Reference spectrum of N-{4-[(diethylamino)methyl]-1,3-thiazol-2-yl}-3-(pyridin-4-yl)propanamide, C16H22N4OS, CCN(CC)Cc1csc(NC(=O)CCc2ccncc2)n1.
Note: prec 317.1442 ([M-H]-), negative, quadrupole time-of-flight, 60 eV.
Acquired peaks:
174.068 -> I=100; 131.062 -> I=17 (C8H7N2-); 112.010 -> I=12 (C4H4N2S-); 111.002 -> I=10 (C4H3N2S-); 97.993 -> I=6 (C3H2N2S-); 93.046 -> I=6; 126.013 -> I=3; 147.057 -> I=3 (C8H7N2O-); 69.988 -> I=3
CCS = 184.4
